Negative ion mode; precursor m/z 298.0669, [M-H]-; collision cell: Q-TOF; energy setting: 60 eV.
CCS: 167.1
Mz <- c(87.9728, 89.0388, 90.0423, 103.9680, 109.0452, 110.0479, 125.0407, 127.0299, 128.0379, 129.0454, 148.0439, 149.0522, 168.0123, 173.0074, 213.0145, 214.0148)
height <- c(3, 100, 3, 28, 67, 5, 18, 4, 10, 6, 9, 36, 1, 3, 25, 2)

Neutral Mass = 299.0740
Precursor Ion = C12H13FN3O3S-
Formula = C12H14FN3O3S
Rdbe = 7
Groups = aniline nitrogen, sulfonamide, benzene ring, aryl fluoride
Smiles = Cc1cccc(F)c1S(=O)(=O)Nc1nnc(C(C)C)o1
